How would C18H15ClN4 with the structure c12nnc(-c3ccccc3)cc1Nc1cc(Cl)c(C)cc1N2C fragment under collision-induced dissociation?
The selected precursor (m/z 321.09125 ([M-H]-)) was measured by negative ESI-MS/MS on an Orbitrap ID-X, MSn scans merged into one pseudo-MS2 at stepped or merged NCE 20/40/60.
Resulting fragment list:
+++ > 30 %: m/z 321.08954
++ 5–30 %: m/z 156.05593, 306.06608
+ ≤ 5 %: m/z 155.06081
